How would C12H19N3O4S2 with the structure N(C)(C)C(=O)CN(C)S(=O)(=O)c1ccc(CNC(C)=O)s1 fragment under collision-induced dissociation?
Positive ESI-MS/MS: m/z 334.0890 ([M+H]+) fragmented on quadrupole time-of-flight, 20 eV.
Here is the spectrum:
| m/z | rel. int. | ion |
|---|---|---|
| 97.011 | 4 | C5H5S+ |
| 112.022 | 32 | C5H6NS+ |
| 115.087 | 4 | C5H11N2O+ |
| 117.102 | 19 | C5H13N2O+ |
| 151.054 | 14 | C4H11N2O2S+ |
| 154.032 | 17 | C7H8NOS+ |
| 170.028 | 7 |  |
| 179.049 | 100 | C5H11N2O3S+ |
| 181.046 | 7 |  |
| 190.000 | 5 | C6H8NO2S2+ |
| 204.015 | 21 | C7H10NO2S2+ |
| 211.091 | 44 |  |
| 213.087 | 3 |  |
| 217.995 | 24 | C7H8NO3S2+ |
| 261.037 | 36 | C9H13N2O3S2+ |
| 263.032 | 4 |  |
| 263.052 | 25 | C9H15N2O3S2+ |
| 275.052 | 71 | C10H15N2O3S2+ |
| 277.049 | 10 |  |
| 334.088 | 19 | C12H20N3O4S2+ |
Collision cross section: 167.2
